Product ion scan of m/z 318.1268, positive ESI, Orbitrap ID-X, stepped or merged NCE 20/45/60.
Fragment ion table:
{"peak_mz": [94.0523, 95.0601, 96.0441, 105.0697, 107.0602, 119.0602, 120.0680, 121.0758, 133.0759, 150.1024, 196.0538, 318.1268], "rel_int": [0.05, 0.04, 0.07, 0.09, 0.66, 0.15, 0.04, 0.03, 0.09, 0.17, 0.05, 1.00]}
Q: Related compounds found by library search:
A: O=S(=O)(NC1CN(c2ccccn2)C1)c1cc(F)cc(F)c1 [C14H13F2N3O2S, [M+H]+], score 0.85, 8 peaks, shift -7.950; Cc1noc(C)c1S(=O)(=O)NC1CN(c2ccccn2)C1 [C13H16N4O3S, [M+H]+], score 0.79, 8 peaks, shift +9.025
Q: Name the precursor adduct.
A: [M+H]+
Q: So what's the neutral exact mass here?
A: 317.1198
Q: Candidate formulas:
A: C16H19N3O2S (-0.9 ppm), C10H18F3N3O5 (-1.0 ppm), C8H23N5O4S2 (+1.2 ppm), C11H20ClN7S (+1.8 ppm), C16H16F5N (-2.4 ppm); 24 CHNOPSFCl formulas within 5 ppm
Q: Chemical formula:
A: C16H19N3O2S
Q: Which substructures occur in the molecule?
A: sulfonamide, benzene ring, pyridine
Q: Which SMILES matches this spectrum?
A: O=S(=O)(CCc1ccccc1)NC1CN(c2ccccn2)C1
